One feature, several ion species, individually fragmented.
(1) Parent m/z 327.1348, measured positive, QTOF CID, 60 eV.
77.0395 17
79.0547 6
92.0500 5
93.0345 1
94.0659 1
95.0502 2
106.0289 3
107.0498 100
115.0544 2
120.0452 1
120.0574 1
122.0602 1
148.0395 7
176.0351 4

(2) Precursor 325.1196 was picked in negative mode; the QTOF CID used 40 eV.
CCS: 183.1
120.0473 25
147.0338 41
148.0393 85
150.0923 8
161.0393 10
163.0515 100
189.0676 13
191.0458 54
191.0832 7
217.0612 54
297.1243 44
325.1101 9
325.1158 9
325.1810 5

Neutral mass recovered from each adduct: 326.1275 from 327.1348 as [M+H]+; 326.1269 from 325.1196 as [M-H]-.
FORMULA	C18H18N2O4
FRAGMENTS	from the [M-H]- precursor, 297.1243 C17H17N2O3-; 217.0612 C11H9N2O3-; 191.0458 C9H7N2O3-; 163.0515 C8H7N2O2-; 148.0393 C8H6NO2-
SMILES	CC(Cc1ccc(O)cc1)NC(=O)c1ccc2c(c1)OCC(=O)N2
